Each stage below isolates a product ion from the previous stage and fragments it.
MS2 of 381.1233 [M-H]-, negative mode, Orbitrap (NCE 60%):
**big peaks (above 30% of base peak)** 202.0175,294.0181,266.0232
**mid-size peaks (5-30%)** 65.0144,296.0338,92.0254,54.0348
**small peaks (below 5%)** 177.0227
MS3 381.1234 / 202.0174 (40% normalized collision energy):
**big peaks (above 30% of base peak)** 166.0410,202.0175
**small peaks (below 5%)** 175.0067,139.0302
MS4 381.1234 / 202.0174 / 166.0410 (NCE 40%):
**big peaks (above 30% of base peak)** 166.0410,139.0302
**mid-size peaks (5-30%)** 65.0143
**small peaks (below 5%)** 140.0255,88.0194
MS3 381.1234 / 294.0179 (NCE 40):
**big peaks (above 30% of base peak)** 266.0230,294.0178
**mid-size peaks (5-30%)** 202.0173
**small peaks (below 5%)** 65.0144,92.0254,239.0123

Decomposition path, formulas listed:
C19H18ClN6O-, minus C5H13N gives C14H5ClN5O-
{"formula": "C19H19ClN6O", "class": "Isoquinolines and derivatives", "smiles": "c1(Nc2cnc(C#N)c(OC(C)CN(C)C)n2)cc2cccc(Cl)c2cn1"}
